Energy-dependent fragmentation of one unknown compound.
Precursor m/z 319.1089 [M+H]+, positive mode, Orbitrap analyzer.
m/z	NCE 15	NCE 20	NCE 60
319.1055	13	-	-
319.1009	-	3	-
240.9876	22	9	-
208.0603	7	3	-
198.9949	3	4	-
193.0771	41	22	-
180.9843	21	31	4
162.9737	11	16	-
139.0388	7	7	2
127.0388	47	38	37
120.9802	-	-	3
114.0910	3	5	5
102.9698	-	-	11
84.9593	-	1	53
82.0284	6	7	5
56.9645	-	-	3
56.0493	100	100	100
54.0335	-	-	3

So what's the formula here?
C16H15FN2O4
Suggested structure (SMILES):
Cc1cc(OC2CN(C(=O)Nc3ccccc3F)C2)cc(=O)o1
